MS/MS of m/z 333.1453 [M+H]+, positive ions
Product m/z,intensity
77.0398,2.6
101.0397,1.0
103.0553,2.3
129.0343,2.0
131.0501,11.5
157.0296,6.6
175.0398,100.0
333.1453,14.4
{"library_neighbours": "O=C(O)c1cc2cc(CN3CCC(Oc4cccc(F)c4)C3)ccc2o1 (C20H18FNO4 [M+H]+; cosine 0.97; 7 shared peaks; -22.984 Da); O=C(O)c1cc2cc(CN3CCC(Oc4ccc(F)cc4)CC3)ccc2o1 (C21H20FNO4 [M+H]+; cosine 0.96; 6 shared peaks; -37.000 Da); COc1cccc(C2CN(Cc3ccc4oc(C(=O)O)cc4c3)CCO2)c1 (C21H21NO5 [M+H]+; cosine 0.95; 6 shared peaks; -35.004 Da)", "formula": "C17H20N2O5", "fragments": "175.0398 C10H7O3+; 157.0296 C10H5O2+; 131.0501 C9H7O+", "smiles": "CC(=O)NCC1CN(Cc2ccc3oc(C(=O)O)cc3c2)CCO1", "instrument": "Bruker timsTOF Pro 2", "collision_energy": "20/40/60 eV combined", "ccs": "183.4"}
